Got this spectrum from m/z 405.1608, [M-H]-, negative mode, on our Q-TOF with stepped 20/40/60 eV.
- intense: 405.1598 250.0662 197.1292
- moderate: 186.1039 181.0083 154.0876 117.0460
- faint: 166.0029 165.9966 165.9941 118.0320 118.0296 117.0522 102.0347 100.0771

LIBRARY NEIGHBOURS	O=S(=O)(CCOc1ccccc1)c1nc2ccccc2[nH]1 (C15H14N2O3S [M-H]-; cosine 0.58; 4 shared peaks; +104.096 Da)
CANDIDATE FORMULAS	C19H32ClO5P (+1.2 ppm), C19H26N4O4S (+1.5 ppm), C17H28FN2O6P (+2.9 ppm), C17H31ClF3O3P (+7.2 ppm), C12H27FN4O10 (-7.5 ppm); 137 CHNOPSFCl formulas within 10 ppm
FORMULA	C19H26N4O4S
SMILES	CC(NC(=O)C(C)(C)C)C(=O)N1CCN(S(=O)(=O)c2ccc(C#N)cc2)CC1
